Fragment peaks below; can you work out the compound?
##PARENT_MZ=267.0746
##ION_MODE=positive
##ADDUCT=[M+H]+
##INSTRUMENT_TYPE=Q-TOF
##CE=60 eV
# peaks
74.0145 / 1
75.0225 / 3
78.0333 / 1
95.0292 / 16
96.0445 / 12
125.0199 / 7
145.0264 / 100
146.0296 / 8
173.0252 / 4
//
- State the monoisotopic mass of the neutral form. 266.0667
- PRECURSOR_FORMULA: C13H10F3N2O+
- What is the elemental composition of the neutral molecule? C13H9F3N2O
- Rings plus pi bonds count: 9
- Predicted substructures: amide; benzene ring; pyridine; trifluoromethyl
- What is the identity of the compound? N-(pyridin-4-yl)-3-(trifluoromethyl)benzamide
- Candidate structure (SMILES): O=C(Nc1ccncc1)c1cccc(C(F)(F)F)c1
